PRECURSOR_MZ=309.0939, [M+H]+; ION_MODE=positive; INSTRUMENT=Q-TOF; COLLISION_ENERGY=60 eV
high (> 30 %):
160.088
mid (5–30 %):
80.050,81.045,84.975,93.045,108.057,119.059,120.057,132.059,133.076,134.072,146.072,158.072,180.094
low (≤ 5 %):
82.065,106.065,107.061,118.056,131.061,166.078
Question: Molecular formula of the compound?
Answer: C12H13FN6OS
Question: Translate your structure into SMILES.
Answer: O=C(NCC1CC(F)CN1c1cccnn1)c1cnns1
